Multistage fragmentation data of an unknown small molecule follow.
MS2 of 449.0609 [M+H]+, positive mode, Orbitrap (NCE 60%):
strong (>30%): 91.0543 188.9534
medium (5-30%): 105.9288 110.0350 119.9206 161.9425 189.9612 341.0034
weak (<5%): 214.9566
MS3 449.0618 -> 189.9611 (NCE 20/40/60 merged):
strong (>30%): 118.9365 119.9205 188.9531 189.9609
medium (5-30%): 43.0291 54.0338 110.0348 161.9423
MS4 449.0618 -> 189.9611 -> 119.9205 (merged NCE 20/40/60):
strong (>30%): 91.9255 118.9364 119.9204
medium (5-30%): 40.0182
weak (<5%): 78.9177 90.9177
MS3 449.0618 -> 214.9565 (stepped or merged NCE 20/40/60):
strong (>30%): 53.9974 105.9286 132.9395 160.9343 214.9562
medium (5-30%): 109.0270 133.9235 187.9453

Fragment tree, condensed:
C22H18BrN4O2+ -(C18H13NO)-> C4H5BrN3O+
C22H18BrN4O2+ -(C17H14O)-> C5H4BrN4O+
1. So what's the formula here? C22H17BrN4O2
2. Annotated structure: O=c1[nH]ncc(NN=Cc2c(OCc3ccccc3)ccc3ccccc23)c1Br
